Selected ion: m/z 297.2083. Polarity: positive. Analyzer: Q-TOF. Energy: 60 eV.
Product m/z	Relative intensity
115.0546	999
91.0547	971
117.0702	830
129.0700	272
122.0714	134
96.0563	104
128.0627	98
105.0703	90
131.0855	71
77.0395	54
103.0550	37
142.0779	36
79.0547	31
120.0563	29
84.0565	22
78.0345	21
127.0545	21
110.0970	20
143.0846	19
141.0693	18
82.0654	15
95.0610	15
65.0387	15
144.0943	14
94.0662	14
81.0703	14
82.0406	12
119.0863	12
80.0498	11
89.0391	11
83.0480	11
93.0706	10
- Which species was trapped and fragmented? [M+H]+
- What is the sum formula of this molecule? C18H24N4
- Connectivity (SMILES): CC1(C)C(NC2CCc3ncnn3C2)CC1c1ccccc1
